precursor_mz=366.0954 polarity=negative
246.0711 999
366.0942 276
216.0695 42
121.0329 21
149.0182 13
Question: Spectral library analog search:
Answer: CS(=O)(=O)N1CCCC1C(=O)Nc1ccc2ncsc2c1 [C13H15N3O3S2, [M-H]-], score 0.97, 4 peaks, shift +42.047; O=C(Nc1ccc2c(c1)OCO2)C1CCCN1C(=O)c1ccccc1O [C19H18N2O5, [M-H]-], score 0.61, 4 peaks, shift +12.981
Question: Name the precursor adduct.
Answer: [M-H]-
Question: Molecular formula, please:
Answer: C16H21N3O3S2
Question: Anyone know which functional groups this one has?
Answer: amide, sulfonamide, benzene ring, pyrrolidine, thiazole
Question: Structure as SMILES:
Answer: c1nc2ccc(NC(=O)C3CCCN3S(=O)(=O)CCCC)cc2s1
Question: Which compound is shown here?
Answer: N-(1,3-benzothiazol-6-yl)-1-(butane-1-sulfonyl)pyrrolidine-2-carboxamide
Question: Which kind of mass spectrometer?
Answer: Bruker timsTOF Pro 2
Question: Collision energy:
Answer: 20 eV
Question: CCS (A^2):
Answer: 195.2
